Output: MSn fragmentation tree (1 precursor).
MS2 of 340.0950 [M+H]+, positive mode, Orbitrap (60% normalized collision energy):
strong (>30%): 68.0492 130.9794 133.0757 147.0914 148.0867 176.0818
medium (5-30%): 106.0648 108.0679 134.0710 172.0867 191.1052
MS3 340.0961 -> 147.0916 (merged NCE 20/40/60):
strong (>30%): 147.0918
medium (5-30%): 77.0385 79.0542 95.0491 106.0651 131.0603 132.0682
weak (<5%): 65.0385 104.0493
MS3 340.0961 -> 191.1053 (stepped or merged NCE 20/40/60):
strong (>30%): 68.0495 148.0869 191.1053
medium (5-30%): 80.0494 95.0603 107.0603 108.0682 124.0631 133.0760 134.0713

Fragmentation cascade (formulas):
C14H18N3O5S+ -(C5H7NO5S)-> C9H11N2+
C14H18N3O5S+ -(C4H5O4S)-> C10H13N3O+
Formula:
C14H17N3O5S
Candidate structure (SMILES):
o1ccc(S(=O)(=O)N2CCCC(c3nn(C)cc3C(=O)O)C2)c1
